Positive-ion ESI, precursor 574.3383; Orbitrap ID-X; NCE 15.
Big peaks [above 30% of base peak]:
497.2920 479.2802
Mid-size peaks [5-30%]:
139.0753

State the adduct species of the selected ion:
[M+NH4]+
Formula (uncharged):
C32H44O8
Which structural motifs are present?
ester, ketone, alcohol, steroid-type tetracycle
Tentative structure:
CC(=O)OC(C)(C)C=CC(=O)C(C)(O)C1C(O)CC2(C)C3CC=C4C(C=C(O)C(=O)C4(C)C)C3(C)C(=O)CC12C
Proposed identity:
Cucurbitacin E
